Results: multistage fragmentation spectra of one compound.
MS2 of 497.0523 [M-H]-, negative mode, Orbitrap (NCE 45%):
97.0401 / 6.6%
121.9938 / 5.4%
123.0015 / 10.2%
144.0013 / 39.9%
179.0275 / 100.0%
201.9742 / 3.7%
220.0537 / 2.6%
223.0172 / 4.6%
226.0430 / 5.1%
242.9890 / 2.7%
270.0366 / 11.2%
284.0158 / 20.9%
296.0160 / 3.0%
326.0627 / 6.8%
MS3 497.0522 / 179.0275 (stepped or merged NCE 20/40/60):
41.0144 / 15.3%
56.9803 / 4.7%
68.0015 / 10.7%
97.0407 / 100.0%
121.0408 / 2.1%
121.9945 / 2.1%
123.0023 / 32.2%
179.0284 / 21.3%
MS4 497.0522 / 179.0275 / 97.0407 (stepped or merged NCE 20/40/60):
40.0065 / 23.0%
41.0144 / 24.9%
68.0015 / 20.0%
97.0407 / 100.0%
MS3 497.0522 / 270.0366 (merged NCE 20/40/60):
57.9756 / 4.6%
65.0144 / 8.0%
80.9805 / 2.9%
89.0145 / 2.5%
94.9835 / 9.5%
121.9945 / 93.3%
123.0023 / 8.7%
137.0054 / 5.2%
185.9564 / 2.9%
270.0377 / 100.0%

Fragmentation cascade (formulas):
C20H19ClFN4O4S2-, minus C10H11FN4O3S2 gives C10H8ClO-
Molecular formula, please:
C20H20ClFN4O4S2
Report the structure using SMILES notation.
CCc1nc(-c2csc(S(=O)(=O)N3CCCC(C(=O)Nc4ccc(F)c(Cl)c4)C3)c2)no1
